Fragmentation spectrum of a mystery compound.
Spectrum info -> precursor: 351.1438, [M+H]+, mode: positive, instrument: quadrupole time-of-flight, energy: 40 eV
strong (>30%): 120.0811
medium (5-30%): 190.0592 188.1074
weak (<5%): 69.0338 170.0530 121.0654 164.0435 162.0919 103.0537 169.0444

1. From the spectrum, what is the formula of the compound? C17H17F3N4O
2. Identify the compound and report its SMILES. CC(Nc1nccc(C(F)(F)F)n1)c1ccc(NC(=O)C2CC2)cc1
